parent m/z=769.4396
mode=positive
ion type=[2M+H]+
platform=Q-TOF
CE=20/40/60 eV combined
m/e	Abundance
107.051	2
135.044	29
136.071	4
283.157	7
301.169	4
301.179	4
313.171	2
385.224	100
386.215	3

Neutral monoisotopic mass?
384.2161
What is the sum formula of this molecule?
C21H28N4O3
Groups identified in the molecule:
amide; methoxy; benzene ring; piperidine; pyrazole
Give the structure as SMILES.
COc1ccc(C(=O)Nc2c[nH]nc2C2CCCN(C(=O)CC(C)C)C2)cc1
